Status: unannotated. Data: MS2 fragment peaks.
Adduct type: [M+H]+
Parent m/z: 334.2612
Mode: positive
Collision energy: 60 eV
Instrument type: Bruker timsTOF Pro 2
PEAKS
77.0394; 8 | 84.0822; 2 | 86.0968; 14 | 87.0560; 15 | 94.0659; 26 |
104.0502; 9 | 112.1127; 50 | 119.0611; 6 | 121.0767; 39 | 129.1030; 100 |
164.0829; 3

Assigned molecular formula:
C18H31N5O
In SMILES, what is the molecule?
CCCN(CCN1CCCCC1)C(=O)NC1CCc2[nH]cnc2C1
